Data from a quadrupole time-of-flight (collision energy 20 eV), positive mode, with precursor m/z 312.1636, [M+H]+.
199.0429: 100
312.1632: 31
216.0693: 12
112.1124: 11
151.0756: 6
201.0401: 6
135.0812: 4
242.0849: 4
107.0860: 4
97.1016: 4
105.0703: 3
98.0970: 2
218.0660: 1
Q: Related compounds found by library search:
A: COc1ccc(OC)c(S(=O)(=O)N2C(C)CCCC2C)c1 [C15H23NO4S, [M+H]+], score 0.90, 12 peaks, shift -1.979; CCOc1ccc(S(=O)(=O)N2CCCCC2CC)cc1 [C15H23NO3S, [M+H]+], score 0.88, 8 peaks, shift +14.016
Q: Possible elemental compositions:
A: C13H26FNO4S (-1.1 ppm), C16H25NO3S (+2.6 ppm), C14H27F2NS2 (+3.3 ppm), C13H23F2NO5 (+6.1 ppm), C9H22FN7O2S (+7.6 ppm); 23 CHNOPSFCl formulas within 10 ppm
Q: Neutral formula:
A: C16H25NO3S
Q: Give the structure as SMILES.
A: COc1cc(C)c(C)cc1S(=O)(=O)N1C(C)CCCC1C
